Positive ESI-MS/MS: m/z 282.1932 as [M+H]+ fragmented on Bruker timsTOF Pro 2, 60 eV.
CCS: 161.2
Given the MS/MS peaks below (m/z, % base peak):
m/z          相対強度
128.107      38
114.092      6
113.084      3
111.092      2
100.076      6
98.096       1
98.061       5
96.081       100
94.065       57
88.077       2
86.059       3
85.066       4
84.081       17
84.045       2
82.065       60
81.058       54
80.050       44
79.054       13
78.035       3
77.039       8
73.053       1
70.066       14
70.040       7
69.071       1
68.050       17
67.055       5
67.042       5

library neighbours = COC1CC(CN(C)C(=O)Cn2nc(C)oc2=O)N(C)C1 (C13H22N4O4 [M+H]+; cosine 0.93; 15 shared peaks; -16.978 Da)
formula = C13H23N5O2
fragments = 96.081 C6H10N+; 94.065 C6H8N+; 82.065 C5H8N+
smiles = COC1CC(CN(C)C(=O)CCn2cncn2)N(C)C1
name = N-{[(2S,4S)-4-methoxy-1-methylpyrrolidin-2-yl]methyl}-N-methyl-3-(1H-1,2,4-triazol-1-yl)propanamide
